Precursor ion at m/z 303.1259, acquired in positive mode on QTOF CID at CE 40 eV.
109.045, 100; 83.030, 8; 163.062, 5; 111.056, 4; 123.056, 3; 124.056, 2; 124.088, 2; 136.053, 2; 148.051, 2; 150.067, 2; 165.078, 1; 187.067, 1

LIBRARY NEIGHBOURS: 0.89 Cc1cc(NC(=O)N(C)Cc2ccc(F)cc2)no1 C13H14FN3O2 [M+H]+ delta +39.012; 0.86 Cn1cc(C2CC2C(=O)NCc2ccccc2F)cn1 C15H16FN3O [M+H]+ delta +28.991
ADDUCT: [M+H]+
NEUTRAL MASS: 302.1179
CANDIDATE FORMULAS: C15H15FN4O2 (+2.4 ppm), C7H20ClFN8S (-5.9 ppm), C18H22S2 (+7.7 ppm); 42 CHNOPSFCl formulas within 10 ppm
FORMULA: C15H15FN4O2
FRAGMENTS: 109.045 C7H6F+
SMILES: Cc1noc2ncnc(N(CCO)Cc3cccc(F)c3)c12
